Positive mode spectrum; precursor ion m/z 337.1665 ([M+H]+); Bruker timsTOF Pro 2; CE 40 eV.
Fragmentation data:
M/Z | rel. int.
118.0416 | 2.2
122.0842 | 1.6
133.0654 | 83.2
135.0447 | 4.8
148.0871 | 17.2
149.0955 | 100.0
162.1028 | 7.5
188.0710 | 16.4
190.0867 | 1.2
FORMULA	C19H20N4O2
SMILES	c12cnc(C)nc1CN(Cc1ncc(-c3ccc(OC)cc3)o1)CC2
